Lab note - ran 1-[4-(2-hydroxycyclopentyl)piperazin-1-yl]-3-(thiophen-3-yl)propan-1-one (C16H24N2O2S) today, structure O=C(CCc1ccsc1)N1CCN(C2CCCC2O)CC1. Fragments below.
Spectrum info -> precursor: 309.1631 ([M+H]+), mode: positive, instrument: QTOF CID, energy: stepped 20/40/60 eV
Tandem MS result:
<pre>
87.092 14 [C4H11N2+]
97.011 47 [C5H5S+]
101.043 6
110.097 4 [C7H12N+]
111.027 15 [C6H7S+]
128.107 6 [C7H14NO+]
153.139 12 [C9H17N2+]
171.150 51 [C9H19N2O+]
182.064 5 [C9H12NOS+]
208.079 8 [C11H14NOS+]
266.121 9 [C14H20NO2S+]
309.164 100 [C16H25N2O2S+]
</pre>
